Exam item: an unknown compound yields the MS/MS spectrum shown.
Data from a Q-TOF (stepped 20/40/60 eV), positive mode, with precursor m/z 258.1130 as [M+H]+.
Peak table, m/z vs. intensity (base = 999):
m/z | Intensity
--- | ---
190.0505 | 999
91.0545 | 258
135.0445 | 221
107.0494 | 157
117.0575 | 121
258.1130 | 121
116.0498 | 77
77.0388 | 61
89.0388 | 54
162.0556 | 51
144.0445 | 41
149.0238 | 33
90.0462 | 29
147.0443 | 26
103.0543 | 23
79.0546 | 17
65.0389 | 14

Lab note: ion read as [M+H]+, so M = 258.1130 - 1.0073 = 257.1057 Da.
Mass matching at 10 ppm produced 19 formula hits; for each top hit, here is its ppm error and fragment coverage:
C8H15N7OS -0.6 ppm, 98%
C6H17FN5O3P +1.6 ppm, 96%
C15H15NO3 +2.1 ppm, 100%
C13H17F2NS +2.9 ppm, 77%
best_formula=C15H15NO3 ppm_error=+2.1 rdbe=9
The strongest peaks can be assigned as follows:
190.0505 C10H8NO3+, loss of C5H8
162.0556 C9H8NO2+, loss of C6H8O
117.0575 C8H7N+, loss of C7H9O3
116.0498 C8H6N+, loss of C7H10O3
107.0494 C7H7O+, loss of C8H9NO2
89.0388 C7H5+, loss of C8H11NO3
77.0388 C6H5+, loss of C9H11NO3; phenyl
Bond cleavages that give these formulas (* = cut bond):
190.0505 *OC(=O)c1ccc(-c2cnco2)cc1
107.0494 *C(=O)c1ccc(*)cc1
77.0388 *c1ccc(*)cc1
The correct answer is 1-methylcyclobutyl 4-(1,3-oxazol-5-yl)benzoate, C15H15NO3, SMILES CC1(OC(=O)c2ccc(-c3cnco3)cc2)CCC1.
